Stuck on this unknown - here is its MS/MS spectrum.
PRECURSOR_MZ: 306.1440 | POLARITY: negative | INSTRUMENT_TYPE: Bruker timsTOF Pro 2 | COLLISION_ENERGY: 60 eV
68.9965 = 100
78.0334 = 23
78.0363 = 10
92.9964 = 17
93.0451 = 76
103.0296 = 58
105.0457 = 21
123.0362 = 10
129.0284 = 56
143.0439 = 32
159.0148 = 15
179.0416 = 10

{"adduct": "[M-H]-", "formula": "C13H20F3N3O2", "smiles": "CCC(C)(C)NC(=O)Cn1cc(CCO)c(C(F)(F)F)n1"}
